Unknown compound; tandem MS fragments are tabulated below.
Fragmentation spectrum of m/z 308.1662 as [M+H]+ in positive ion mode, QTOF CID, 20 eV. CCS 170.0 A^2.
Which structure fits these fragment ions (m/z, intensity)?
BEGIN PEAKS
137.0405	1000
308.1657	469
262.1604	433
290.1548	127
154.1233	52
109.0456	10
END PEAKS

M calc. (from [M+H]+): 308.1662 - 1.0073 = 307.1589 Da
Of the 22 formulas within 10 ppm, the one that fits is C17H22FNO3 (+1.8 ppm, RDBE 7).
Peak-by-peak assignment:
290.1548 C17H21FNO2+, loss of water (H2O)
262.1604 C16H21FNO+, loss of formic acid (or H2O + CO) (CH2O2)
154.1233 C9H16NO+, loss of C8H7FO2
137.0405 C8H6FO+, loss of C9H17NO2
Portions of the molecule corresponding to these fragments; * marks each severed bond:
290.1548 *C(=O)C(C)(C)C1CCCN(C(=O)c2ccc(F)c(C)c2)C1
262.1604 *C(C)(C)C1CCCN(C(=O)c2ccc(F)c(C)c2)C1
137.0405 *C(=O)c1ccc(F)c(C)c1
Structure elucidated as Cc1cc(C(=O)N2CCCC(C(C)(C)C(=O)O)C2)ccc1F; its formula is C17H22FNO3.
